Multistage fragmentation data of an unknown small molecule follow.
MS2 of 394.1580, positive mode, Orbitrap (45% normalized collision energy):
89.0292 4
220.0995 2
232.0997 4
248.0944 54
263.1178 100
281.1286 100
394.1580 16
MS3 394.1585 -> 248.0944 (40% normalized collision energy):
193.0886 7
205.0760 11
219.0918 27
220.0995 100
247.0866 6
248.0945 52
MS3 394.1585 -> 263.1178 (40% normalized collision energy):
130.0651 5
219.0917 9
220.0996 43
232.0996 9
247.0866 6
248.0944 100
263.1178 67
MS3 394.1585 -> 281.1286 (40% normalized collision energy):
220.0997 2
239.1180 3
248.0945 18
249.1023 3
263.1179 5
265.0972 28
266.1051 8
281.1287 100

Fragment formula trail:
C22H24N3O2S+ -(C6H12NOS)-> C16H12N2O+
C22H24N3O2S+ -(C5H9NOS)-> C17H15N2O+
Q: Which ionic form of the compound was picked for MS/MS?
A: [M+H]+
Q: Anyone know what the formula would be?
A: C22H23N3O2S
Q: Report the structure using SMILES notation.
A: COc1cccc(Nc2cc(C(=O)N3CCSCC3)nc3ccc(C)cc23)c1
Q: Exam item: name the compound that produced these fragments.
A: N-(3-METHOXYPHENYL)-6-METHYL-2-(THIOMORPHOLINE-4-CARBONYL)QUINOLIN-4-AMINE
